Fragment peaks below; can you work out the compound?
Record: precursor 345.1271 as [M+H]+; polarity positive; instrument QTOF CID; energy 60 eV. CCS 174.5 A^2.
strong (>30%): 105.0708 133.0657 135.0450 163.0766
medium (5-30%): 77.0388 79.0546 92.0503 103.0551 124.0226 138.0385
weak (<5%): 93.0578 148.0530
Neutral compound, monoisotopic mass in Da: 344.1195. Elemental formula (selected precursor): C18H21N2O3S+. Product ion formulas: 163.0766 C10H11O2+; 133.0657 C9H9O+; 124.0226 C6H6NS+; 105.0708 C8H9+; 103.0551 C8H7+; 92.0503 C6H6N+; 79.0546 C6H7+; 77.0388 C6H5+. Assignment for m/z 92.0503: C6H6N+. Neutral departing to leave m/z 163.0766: C8H10N2OS. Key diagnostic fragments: 77.0388 = phenyl. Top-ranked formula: C18H20N2O3S. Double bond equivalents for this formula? 10. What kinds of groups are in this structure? amide; thioether; benzene ring; pyridine. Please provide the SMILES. CC(C)(NC(=O)CSCc1ccccn1)c1ccc2c(c1)OCO2.
